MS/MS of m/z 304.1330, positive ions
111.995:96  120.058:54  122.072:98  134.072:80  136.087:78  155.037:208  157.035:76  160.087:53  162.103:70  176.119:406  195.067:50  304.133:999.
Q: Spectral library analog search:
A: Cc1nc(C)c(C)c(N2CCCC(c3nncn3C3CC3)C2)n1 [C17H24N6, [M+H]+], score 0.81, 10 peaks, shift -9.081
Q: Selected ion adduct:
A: [M+H]+
Q: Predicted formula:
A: C15H18ClN5
Q: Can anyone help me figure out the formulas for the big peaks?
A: 176.119 C10H14N3+, 155.037 C7H8ClN2+, 122.072 C6H8N3+
Q: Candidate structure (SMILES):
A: Clc1ccc(N2CCCC(c3nncn3C3CC3)C2)nc1
Q: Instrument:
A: Bruker timsTOF Pro 2
Q: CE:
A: stepped 20/40/60 eV
Q: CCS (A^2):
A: 166.7
